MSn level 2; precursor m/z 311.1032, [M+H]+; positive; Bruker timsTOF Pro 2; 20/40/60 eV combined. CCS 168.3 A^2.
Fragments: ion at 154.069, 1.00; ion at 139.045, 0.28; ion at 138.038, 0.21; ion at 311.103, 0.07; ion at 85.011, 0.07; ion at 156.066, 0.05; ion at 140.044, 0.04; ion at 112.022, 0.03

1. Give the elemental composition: C15H16F2N2OS
2. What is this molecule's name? 2,3-difluoro-N-{1-[2-(propan-2-yl)-1,3-thiazol-4-yl]ethyl}benzamide
3. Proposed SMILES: CC(C)c1nc(C(C)NC(=O)c2cccc(F)c2F)cs1
